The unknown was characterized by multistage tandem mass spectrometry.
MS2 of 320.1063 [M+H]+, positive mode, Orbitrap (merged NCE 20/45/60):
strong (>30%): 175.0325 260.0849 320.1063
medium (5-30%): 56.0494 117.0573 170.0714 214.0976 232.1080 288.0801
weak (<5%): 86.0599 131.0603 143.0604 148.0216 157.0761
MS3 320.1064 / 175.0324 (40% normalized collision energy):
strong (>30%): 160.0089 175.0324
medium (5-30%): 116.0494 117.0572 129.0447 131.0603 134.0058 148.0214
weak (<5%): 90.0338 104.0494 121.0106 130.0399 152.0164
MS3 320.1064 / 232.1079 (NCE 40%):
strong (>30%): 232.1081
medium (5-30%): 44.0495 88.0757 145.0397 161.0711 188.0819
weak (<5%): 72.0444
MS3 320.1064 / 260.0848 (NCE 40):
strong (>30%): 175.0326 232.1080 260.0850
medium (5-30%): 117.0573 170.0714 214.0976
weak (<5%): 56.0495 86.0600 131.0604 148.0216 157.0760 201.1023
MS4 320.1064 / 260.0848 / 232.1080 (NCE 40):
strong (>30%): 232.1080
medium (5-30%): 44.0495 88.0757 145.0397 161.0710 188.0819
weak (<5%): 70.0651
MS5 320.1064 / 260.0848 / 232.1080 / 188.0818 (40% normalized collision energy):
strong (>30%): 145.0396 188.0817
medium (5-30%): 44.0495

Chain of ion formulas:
C15H18N3O3S+, minus C6H11NO3 gives C9H7N2S+
C15H18N3O3S+, minus C2H4O2 gives C13H14N3OS+
Empirical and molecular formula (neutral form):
C15H17N3O3S
Annotation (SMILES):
COC(=O)CSc1nc(N2CCOCC2)c2ccccc2n1
